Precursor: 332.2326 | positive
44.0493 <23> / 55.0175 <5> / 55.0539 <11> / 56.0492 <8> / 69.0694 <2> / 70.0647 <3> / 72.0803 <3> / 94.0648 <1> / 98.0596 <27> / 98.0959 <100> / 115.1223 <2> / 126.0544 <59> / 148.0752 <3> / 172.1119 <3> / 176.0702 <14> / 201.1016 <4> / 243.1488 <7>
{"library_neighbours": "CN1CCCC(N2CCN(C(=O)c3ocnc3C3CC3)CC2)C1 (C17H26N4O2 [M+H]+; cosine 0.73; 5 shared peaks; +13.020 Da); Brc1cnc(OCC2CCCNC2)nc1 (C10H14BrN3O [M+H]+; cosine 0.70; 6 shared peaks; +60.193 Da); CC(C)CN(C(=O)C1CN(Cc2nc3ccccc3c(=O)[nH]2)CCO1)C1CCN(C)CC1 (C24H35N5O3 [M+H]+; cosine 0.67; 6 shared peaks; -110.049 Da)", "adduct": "[M+H]+", "neutral_mass": "331.2260", "candidate_formulas": "C14H30ClN7 (+0.6 ppm), C9H27F2N9O2 (-0.8 ppm), C19H29N3O2 (-2.0 ppm), C12H26FN9O (+2.7 ppm); 6 CHNOPSFCl formulas within 5 ppm", "formula": "C19H29N3O2", "fragments": "176.0702 C10H10NO2+, 126.0544 C6H8NO2+, 98.0959 C6H12N+, 98.0596 C5H8NO+, 44.0493 C2H6N+", "rdbe": "7", "smiles": "CC(C)c1ccc(NC(=O)CCC(=O)NCCN2CCCC2)cc1", "instrument": "Orbitrap ID-X", "collision_energy": "NCE 60%"}
